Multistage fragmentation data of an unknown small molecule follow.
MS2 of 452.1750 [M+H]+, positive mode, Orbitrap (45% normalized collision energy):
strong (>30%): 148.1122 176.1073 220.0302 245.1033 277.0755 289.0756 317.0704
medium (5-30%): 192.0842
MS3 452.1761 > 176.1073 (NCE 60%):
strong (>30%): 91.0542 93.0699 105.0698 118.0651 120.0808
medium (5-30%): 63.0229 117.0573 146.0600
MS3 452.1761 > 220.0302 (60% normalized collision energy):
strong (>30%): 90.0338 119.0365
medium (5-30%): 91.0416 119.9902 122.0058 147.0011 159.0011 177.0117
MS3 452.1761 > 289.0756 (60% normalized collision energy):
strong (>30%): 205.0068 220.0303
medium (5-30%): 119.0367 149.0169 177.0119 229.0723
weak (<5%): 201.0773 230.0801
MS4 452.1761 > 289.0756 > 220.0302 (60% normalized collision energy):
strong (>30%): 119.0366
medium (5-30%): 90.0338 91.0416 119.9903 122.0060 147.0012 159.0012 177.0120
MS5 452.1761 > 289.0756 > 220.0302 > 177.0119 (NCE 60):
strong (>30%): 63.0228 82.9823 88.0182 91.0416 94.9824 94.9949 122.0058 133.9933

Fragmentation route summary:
C23H26N5O3S+ -(C12H12N4O2S)-> C11H14NO+
C23H26N5O3S+ -(C10H13NO)-> C13H13N4O2S+
Formula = C23H25N5O3S
Smiles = CCN(C(=O)CSc1nc2cc(OC)c(OC)cc2c2nc(C)nn12)c1cccc(C)c1
